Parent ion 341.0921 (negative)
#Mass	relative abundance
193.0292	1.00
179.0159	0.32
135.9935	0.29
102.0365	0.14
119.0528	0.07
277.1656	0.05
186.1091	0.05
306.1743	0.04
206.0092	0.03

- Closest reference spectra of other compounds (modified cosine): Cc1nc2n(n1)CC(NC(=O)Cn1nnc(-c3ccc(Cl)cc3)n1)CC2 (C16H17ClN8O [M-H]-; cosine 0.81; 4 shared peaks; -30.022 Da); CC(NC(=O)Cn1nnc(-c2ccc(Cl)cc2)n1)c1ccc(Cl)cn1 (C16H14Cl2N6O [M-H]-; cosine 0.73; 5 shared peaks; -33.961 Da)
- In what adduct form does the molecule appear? [M-H]-
- MONOISOTOPIC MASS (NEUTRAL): 342.0996
- Possible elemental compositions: C16H15ClN6O (-0.6 ppm), C11H17F3N4O3S (+5.9 ppm), C18H15FN2O4 (-6.5 ppm); 87 CHNOPSFCl formulas within 10 ppm
- Deduce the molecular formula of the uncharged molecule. C16H15ClN6O
- Calculated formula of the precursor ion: C16H14ClN6O-
- Assign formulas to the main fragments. 193.0292 C8H6ClN4-; 102.0365 C7H4N-
- Can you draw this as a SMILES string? n1cccc(C)c1CNC(=O)Cn1nnc(-c2ccc(Cl)cc2)n1
- Instrument: Bruker timsTOF Pro 2
- Collision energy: 20 eV
- Collision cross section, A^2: 183.9
